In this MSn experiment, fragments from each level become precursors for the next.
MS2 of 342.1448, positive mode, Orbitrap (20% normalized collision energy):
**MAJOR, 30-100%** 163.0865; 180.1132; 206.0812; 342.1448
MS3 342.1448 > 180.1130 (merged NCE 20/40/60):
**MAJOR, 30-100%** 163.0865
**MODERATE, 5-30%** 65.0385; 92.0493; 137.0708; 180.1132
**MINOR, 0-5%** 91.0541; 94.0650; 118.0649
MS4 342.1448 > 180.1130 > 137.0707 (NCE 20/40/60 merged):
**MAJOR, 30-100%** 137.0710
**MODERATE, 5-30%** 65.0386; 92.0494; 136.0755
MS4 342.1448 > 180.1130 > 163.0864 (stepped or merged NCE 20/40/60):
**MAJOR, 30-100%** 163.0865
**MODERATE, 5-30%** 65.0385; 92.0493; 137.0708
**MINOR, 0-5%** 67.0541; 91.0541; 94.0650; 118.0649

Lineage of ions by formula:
C18H20N3O4+ -(C9H6O3)-> C9H14N3O+ -(C2H5N)-> C7H9N2O+
C18H20N3O4+ -(C9H6O3)-> C9H14N3O+ -(H3N)-> C9H11N2O+
Ion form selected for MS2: [M+H]+
Write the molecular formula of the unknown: C18H19N3O4
Predicted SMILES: O=C(Cc1ccc2c(c1)OCO2)NCCn1nc2c(cc1=O)CCC2
